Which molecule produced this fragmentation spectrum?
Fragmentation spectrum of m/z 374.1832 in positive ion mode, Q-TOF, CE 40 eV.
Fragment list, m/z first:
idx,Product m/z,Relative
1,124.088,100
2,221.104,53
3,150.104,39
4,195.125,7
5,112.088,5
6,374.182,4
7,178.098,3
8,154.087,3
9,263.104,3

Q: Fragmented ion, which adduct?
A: [M+H]+
Q: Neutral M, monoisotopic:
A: 373.1750
Q: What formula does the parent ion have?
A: C18H24N5O4+
Q: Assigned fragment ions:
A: 221.104 C10H13N4O2+; 195.125 C9H15N4O+; 150.104 C8H12N3+; 124.088 C6H10N3+; 112.088 C5H10N3+
Q: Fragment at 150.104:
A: C8H12N3+
Q: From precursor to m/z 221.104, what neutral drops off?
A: C8H11NO2
Q: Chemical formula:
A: C18H23N5O4
Q: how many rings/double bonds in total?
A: 10
Q: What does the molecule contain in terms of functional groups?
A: lactam; methoxy; urea; benzene ring; pyrazole
Q: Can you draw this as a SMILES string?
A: COc1ccc(NC(=O)NC2CCN(c3cc(C)nn3C)C2=O)cc1OC
